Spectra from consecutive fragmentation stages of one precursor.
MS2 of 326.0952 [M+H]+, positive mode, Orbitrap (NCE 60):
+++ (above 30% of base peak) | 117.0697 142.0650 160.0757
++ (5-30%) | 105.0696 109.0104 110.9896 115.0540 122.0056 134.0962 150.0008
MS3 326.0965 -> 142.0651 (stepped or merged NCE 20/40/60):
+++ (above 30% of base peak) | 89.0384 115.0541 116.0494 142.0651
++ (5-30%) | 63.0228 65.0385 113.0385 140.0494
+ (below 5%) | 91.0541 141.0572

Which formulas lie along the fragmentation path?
C17H16N3O2S+ -(C7H8N2O2S)-> C10H8N+
{"formula": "C17H15N3O2S", "smiles": "O=C(Cc1nnc(-c2ccsc2)o1)N1CCc2ccccc2C1", "name": "1-(1,2,3,4-TETRAHYDROISOQUINOLIN-2-YL)-2-[5-(THIOPHEN-3-YL)-1,3,4-OXADIAZOL-2-YL]ETHAN-1-ONE"}
